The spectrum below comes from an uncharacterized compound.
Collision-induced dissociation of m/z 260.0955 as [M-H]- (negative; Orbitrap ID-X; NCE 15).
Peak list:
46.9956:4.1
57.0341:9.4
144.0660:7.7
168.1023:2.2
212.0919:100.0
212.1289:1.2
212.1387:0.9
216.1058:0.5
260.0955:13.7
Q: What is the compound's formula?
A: C11H19NO4S
Q: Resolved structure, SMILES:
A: O=C(O)CC1COCCN1C(=O)C(C)CSC
